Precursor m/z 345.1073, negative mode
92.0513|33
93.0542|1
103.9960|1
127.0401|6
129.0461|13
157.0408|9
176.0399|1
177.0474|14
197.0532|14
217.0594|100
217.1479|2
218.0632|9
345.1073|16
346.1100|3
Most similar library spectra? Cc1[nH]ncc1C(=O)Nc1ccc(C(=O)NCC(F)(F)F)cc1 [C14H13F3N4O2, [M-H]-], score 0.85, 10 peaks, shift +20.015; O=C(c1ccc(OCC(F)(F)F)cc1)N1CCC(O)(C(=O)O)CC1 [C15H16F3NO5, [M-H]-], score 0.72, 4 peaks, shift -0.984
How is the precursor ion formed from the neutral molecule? [M-H]-
Identify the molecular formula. C15H17F3N2O4
Annotation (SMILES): C(=O)(CC(C)(C)C(=O)O)Nc1ccc(C(=O)NCC(F)(F)F)cc1
Instrument: Bruker timsTOF Pro 2
CE: 20/40/60 eV combined
CCS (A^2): 183.2
